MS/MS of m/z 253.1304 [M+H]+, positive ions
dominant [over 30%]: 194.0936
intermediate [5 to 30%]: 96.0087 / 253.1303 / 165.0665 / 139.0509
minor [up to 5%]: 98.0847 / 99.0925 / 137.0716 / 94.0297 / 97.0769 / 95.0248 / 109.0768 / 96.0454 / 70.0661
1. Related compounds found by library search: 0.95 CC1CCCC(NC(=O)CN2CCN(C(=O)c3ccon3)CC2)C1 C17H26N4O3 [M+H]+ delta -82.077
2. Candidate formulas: C11H16N4O3 (+3.5 ppm), C11H24O2S2 (+5.4 ppm), C11H16F4N2 (-7.3 ppm), C8H20N4O3S (-9.9 ppm); 11 CHNOPSFCl formulas within 10 ppm
3. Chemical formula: C11H16N4O3
4. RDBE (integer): 6
5. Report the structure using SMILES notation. CNC(=O)CN1CCN(C(=O)c2ccon2)CC1
6. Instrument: Bruker timsTOF Pro 2
7. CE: 20/40/60 eV combined
8. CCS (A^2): 159.4
